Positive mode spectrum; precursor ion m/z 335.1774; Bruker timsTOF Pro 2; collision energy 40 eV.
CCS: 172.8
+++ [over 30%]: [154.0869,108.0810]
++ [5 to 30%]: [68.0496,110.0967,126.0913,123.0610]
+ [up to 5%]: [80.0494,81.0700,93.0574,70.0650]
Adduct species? [M+H]+. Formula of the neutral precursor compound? C18H23FN2O3. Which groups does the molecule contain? carboxylic acid; amide; tertiary amine; benzene ring; pyrrolidine; aryl fluoride. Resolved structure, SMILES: C(=O)(O)C1CCC(C(=O)N(C)CCc2ccc(F)cc2)N1C1CC1.
